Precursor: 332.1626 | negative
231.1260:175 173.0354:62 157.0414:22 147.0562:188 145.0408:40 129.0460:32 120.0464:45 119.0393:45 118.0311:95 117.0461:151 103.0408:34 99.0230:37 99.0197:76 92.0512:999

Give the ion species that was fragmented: [M-H]-. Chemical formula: C17H23N3O4. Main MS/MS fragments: 231.1260 C14H17NO2-; 147.0562 C8H7N2O-; 118.0311 C7H4NO-; 117.0461 C7H5N2-; 92.0512 C6H6N-. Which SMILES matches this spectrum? NC(=O)CNC(=O)c1ccc(NC(=O)CCC2CCCCO2)cc1. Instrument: Bruker timsTOF Pro 2. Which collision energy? 60 eV. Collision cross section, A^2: 192.5.
